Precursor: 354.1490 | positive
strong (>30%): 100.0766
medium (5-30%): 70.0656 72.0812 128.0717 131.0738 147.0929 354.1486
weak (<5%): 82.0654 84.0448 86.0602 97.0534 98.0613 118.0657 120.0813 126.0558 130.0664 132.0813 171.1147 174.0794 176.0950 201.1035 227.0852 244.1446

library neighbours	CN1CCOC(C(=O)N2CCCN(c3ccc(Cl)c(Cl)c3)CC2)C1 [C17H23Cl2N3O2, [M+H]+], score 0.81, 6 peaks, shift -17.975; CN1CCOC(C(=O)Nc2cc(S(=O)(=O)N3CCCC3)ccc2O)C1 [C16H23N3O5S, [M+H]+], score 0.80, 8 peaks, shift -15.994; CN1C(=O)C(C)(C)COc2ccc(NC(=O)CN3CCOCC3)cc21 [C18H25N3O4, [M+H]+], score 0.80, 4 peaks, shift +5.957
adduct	[M+H]+
formula	C16H23N3O4S
fragments	147.0929 C9H11N2+; 128.0717 C6H10NO2+; 100.0766 C5H10NO+
groups	amide; tertiary amine; aniline nitrogen; sulfonamide; benzene ring; morpholine
smiles	CN1CCOC(C(=O)N2CCN(S(C)(=O)=O)c3ccccc3C2)C1
name	1-methanesulfonyl-4-(4-methylmorpholine-2-carbonyl)-2,3,4,5-tetrahydro-1H-1,4-benzodiazepine
instrument	Bruker timsTOF Pro 2
collision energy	40 eV
ccs	174.8
